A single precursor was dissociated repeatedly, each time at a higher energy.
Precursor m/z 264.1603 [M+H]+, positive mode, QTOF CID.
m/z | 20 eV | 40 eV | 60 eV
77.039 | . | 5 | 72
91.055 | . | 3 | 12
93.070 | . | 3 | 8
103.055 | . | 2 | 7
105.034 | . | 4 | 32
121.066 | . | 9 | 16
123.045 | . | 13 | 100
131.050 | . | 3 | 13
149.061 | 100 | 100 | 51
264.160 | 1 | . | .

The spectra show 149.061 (C9H9O2+) as the strongest signal at low energy, with 123.045 (C7H7O2+) taking its place at high energy.
Molecular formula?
C15H21NO3
Translate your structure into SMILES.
OC1CCCCC1NCc1ccc2c(c1)OCCO2
